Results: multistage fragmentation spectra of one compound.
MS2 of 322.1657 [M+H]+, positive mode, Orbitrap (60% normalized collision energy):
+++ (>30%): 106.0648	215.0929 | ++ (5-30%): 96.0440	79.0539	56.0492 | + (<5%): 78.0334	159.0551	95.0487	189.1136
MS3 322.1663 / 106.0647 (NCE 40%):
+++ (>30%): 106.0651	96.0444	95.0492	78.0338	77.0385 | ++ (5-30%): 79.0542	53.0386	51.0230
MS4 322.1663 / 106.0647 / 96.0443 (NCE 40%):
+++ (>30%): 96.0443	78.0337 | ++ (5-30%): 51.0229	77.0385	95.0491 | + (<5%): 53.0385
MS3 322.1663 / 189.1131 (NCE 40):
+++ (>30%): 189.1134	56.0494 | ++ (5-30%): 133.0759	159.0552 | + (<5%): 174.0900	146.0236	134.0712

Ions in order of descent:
C18H20N5O+, minus C11H12N4O gives C7H8N+
C18H20N5O+, minus C8H7NO gives C10H13N4+
{"formula": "C18H19N5O", "smiles": "CCc1cccnc1C(=O)Nc1cccc(-c2nnc(C)n2C)c1"}
